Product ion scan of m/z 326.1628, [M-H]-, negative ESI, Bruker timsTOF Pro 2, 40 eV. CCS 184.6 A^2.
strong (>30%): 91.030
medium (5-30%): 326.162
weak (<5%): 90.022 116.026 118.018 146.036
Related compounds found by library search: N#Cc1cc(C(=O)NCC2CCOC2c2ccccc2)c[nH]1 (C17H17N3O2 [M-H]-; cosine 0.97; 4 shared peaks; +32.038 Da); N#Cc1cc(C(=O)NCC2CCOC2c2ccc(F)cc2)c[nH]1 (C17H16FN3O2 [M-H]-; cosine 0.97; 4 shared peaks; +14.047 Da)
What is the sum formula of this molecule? C17H21N5O2
Top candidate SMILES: C(#N)c1cc(C(=O)NCC2CCCOC2c2ccnn2CC)c[nH]1
Which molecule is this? 5-cyano-N-{[(2R,3S)-2-(1-ethyl-1H-pyrazol-5-yl)oxan-3-yl]methyl}-1H-pyrrole-3-carboxamide
